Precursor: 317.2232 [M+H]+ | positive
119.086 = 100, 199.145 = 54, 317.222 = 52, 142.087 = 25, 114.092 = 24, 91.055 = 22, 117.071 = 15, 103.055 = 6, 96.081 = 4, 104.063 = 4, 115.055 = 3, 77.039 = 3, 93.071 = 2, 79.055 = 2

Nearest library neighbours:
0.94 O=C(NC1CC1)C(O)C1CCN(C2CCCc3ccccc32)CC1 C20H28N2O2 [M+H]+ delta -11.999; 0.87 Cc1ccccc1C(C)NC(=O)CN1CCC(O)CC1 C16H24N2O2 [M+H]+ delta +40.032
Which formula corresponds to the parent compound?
C19H28N2O2
Identify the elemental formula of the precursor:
C19H29N2O2+
Assigned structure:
Cc1ccccc1C(C)N1CCC(C(O)C(=O)NC2CC2)CC1
Can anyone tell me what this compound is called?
N-cyclopropyl-2-hydroxy-2-{1-[1-(2-methylphenyl)ethyl]piperidin-4-yl}acetamide
MS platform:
Bruker timsTOF Pro 2
CE:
20/40/60 eV combined
CCS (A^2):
175.9
